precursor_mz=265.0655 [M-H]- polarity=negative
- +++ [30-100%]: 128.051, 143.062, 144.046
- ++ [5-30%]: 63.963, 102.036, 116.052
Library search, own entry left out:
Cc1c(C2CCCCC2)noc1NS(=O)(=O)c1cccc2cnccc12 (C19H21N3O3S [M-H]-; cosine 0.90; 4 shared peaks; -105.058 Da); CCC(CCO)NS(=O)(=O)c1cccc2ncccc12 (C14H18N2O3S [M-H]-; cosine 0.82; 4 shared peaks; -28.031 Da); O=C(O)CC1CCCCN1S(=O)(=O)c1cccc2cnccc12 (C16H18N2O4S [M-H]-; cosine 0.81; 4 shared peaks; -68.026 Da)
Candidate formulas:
C12H14N2O3S (+1.0 ppm), C12H12ClFN4 (-2.5 ppm), C7H14F4N2O2S (+5.9 ppm), C13H15O4P (+7.4 ppm); 31 CHNOPSFCl formulas within 10 ppm
Formula:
C12H14N2O3S
Proposed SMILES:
CC(O)CNS(=O)(=O)c1cccc2ccncc12
Instrument:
Bruker timsTOF Pro 2
Collision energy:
60 eV
Collision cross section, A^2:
156.6
